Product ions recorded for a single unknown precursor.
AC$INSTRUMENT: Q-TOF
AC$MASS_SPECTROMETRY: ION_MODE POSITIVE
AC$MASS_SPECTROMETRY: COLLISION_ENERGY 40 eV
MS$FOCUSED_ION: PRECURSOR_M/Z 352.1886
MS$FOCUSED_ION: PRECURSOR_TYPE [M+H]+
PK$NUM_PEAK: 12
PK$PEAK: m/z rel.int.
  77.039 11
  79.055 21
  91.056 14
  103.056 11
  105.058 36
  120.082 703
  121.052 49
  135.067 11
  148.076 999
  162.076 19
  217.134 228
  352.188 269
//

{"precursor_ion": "C18H22N7O+", "formula": "C18H21N7O", "smiles": "CN(C)c1cccc(C(=O)N2CCN(c3ccc4nncn4n3)CC2)c1"}
